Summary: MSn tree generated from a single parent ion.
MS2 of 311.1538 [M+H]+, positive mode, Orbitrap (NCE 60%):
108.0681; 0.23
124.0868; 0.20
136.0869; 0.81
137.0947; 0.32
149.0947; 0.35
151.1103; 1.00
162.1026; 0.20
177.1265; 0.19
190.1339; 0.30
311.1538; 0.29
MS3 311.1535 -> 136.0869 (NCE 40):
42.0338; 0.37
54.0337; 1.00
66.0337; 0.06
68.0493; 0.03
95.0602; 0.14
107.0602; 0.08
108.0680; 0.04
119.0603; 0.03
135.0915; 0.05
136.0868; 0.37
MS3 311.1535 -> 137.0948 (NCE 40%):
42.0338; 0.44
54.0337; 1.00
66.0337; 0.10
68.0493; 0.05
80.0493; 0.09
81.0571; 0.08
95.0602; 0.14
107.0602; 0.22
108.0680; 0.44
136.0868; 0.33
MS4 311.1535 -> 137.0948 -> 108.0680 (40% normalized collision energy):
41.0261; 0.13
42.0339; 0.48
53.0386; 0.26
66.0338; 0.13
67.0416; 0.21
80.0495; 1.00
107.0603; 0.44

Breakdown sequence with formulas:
C14H23N4O2S+ -(C7H13NO2S)-> C7H10N3+
C14H23N4O2S+ -(C7H12NO2S)-> C7H11N3+ -(CH3N)-> C6H8N2+
Which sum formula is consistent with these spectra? C14H22N4O2S
Propose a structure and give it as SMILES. Cc1cc(N2CCCC(NS(=O)(=O)C3CC3)C2)nc(C)n1
Which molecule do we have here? N-[1-(2,6-dimethylpyrimidin-4-yl)piperidin-3-yl]cyclopropanesulfonamide
